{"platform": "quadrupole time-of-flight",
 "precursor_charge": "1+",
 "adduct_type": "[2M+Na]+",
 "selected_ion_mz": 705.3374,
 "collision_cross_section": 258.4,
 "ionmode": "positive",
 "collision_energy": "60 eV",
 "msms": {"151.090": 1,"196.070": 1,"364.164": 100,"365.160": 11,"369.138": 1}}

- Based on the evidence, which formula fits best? C19H23N3O3
- Best-matching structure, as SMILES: C(C)n1nc(C)c(C(=O)OCC2CC(=O)N(c3ccccc3)C2)c1C
- Name: (5-oxo-1-phenylpyrrolidin-3-yl)methyl 1-ethyl-3,5-dimethyl-1H-pyrazole-4-carboxylate
